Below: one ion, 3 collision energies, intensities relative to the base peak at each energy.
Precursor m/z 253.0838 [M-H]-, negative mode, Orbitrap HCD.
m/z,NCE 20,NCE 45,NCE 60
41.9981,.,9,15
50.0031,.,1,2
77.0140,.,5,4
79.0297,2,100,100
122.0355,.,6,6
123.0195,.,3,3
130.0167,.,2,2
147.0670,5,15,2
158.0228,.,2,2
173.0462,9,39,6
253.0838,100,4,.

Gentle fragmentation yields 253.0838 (C12H9N6O-) as the main ion, while stronger fragmentation makes 79.0297 (C4H3N2-) the main ion.
Fragments: 173.0462 C8H5N4O-; 147.0670 C7H7N4-; 79.0297 C4H3N2-; 41.9981 CNO-
Formula: C12H10N6O
Smiles: Cc1nc2ccc(NC(=O)c3cncnc3)cn2n1
